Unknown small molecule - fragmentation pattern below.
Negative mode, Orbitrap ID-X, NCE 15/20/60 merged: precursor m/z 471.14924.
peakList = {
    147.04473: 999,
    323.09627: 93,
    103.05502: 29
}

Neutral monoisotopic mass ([M-H]-): 471.14924 + 1.0073 = 472.1565 Da
Note: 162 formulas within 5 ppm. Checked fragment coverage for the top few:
C20H31F3O5S2 0.0 ppm, 100%
C18H20N10O6 -0.4 ppm, 100%
C21H28O12 -3.3 ppm, 100%
Candidate C21H28O12 preferred (-3.3 ppm, RDBE 8); candidates such as C18H20N10O6 achieve the same coverage only with more heteroatom kinds.
Working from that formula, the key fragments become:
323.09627 C12H19O10-, loss of C9H8O2
147.04473 C9H7O2-, loss of C12H20O10
Cleavage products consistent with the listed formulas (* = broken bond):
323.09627 *C1C(CO)OC(CO)(OC2OC(CO)C(O)C(O)C2O)C1O
147.04473 *OC(=O)C=Cc1ccccc1
Which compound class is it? Cinnamic acids and derivatives / Cinnamic acid esters
Record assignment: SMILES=O=C(C=Cc1ccccc1)OC1C(CO)OC(CO)(OC2OC(CO)C(O)C(O)C2O)C1O; formula=C21H28O12
